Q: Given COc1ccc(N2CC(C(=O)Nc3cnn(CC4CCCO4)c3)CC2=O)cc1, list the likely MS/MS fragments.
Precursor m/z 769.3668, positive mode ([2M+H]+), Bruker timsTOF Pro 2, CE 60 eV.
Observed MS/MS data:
136.076 (46) 168.113 (5) 222.124 (38) 250.119 (100) 385.187 (42)
Ion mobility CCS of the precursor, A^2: 268.0
